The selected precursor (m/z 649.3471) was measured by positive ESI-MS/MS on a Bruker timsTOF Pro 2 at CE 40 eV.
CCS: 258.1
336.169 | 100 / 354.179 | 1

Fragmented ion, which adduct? [2M+Na]+
Composition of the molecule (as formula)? C18H23N3O2
Major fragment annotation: 336.169 C18H23N3NaO2+
